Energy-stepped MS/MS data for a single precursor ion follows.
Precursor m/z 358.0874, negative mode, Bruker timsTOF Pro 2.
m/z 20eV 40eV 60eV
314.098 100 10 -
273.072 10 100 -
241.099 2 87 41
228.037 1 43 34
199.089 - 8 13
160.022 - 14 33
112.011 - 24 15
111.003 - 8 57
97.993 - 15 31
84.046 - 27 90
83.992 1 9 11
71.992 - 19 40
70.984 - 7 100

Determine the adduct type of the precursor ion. [M-H]-. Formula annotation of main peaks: 314.098 C16H16N3O2S-; 112.011 C4H4N2S-; 111.003 C4H3N2S-; 84.046 C4H6NO-; 83.992 C3H2NS-. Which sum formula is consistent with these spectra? C17H17N3O4S. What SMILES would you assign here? O=C(NCc1nc(C(=O)O)cs1)c1cccc(CN2CCCC2=O)c1.
